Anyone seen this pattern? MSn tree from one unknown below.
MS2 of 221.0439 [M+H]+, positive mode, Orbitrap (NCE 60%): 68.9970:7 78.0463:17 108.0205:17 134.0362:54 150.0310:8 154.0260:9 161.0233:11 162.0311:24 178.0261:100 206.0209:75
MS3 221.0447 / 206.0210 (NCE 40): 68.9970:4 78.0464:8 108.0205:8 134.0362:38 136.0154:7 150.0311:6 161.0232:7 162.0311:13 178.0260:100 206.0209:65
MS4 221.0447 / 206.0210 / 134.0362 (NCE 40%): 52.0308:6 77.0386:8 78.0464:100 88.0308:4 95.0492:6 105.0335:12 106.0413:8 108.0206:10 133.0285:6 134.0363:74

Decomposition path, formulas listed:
C11H9O5+, minus CH3 gives C10H6O5+, minus C2O3 gives C8H6O2+
Question: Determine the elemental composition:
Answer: C11H8O5
Question: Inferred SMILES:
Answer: COc1cccc2oc(C(=O)O)cc(=O)c12
Question: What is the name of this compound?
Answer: 5-METHOXY-4-OXO-4H-CHROMENE-2-CARBOXYLIC ACID
